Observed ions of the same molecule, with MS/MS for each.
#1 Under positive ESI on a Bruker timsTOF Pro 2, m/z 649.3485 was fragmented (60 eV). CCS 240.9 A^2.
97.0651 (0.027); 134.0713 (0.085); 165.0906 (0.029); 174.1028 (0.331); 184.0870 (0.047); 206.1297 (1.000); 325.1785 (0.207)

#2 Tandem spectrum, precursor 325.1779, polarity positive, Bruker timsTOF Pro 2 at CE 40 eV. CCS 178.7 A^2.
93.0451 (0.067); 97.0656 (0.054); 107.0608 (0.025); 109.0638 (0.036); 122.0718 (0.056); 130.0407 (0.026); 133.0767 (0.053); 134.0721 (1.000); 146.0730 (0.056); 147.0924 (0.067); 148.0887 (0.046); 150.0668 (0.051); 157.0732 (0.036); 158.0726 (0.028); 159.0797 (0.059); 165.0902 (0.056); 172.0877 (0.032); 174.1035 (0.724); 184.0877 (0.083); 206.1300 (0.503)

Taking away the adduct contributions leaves 324.1706 from 649.3485 as [2M+H]+; 324.1706 from 325.1779 as [M+H]+.
formula: C17H20N6O
fragments: from the [M+H]+ precursor, 206.1300 C11H16N3O+; 184.0877 C11H10N3+; 174.1035 C10H12N3+; 147.0924 C9H11N2+; 134.0721 C7H8N3+
smiles: COC1CC(CNc2ccc(C#N)nc2)N(c2cc(C)ncn2)C1
